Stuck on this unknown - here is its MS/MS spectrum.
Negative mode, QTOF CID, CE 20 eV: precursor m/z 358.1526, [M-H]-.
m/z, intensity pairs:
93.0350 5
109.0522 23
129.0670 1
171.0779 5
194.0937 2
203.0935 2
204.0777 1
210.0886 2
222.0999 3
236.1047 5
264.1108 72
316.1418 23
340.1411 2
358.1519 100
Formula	C17H21N5O4
Smiles	CC(=O)N1CC(O)CC1C(=O)NCc1nc(COc2ccccc2)n[nH]1
